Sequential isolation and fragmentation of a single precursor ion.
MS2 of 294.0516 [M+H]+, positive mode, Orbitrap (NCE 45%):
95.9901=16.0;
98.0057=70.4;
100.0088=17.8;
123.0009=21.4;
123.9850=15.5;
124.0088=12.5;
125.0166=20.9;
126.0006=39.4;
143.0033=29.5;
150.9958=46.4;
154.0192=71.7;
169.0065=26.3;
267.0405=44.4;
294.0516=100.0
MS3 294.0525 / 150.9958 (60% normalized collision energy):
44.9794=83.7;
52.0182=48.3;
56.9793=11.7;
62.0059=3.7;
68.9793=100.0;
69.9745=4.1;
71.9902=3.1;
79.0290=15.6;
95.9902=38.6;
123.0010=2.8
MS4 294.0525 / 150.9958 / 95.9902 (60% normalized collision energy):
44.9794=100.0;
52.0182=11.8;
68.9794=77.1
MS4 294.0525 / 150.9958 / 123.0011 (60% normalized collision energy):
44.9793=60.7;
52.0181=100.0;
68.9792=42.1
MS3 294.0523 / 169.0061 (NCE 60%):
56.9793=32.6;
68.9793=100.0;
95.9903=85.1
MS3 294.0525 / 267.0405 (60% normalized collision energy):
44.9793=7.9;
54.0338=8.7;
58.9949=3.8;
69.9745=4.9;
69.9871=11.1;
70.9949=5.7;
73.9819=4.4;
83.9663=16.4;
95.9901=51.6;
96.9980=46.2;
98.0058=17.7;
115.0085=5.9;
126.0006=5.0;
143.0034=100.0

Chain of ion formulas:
C10H11F3N3O2S+, minus C4H8F3NO gives C6H3N2OS+, minus C2HNO gives C4H2NS+
C10H11F3N3O2S+, minus C4H8F3NO gives C6H3N2OS+, minus CO gives C5H3N2S+
C10H11F3N3O2S+, minus CHN gives C9H10F3N2O2S+
1. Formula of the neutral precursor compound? C10H10F3N3O2S
2. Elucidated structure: CC(O)(CNC(=O)c1csc2cncn12)C(F)(F)F
